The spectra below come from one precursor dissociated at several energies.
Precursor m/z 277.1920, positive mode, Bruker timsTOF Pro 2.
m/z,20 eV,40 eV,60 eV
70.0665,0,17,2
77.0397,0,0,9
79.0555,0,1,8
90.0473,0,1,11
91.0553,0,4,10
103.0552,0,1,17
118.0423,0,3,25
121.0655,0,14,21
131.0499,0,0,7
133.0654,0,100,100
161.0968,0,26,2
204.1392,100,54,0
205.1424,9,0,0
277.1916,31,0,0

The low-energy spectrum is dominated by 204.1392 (C13H18NO+), the high-energy spectrum by 133.0654 (C9H9O+).
1. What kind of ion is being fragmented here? [M+H]+
2. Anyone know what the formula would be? C16H24N2O2
3. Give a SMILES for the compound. CNC(=O)CCN1CCC(c2ccc(OC)cc2)CC1
